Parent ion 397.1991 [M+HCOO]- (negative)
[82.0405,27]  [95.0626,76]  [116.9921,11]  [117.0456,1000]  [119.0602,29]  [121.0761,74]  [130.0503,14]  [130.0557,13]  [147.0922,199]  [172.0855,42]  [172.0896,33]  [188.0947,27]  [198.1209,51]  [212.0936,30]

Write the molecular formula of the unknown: C19H24N6O
Which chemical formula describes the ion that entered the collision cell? C20H25N6O3-
Q: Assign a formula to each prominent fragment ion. 172.0896 C10H10N3-; 147.0922 C9H11N2-; 121.0761 C7H9N2-; 117.0456 C7H5N2-; 95.0626 C5H7N2-
Structure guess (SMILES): n1cnc(CN2CC(OC)CC2c2nc(C)c(C)[nH]2)n1-c1ccccc1
Instrument: Bruker timsTOF Pro 2
Collision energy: 60 eV
CCS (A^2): 192.0
